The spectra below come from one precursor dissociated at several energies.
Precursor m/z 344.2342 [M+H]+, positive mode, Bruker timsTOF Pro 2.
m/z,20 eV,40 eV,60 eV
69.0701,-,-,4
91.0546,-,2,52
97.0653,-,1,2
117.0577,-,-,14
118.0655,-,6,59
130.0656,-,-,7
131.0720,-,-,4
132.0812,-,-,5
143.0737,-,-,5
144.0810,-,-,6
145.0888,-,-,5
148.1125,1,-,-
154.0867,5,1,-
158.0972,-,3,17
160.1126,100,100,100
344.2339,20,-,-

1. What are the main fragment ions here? 160.1126 C11H14N+; 158.0972 C11H12N+; 118.0655 C8H8N+; 117.0577 C8H7N+; 91.0546 C7H7+
2. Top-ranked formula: C20H29N3O2
3. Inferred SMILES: CN(Cc1ccccc1N1CCCC1)C(=O)CNC(=O)C1CCCC1
4. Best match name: 2-(cyclopentylformamido)-N-methyl-N-{[2-(pyrrolidin-1-yl)phenyl]methyl}acetamide
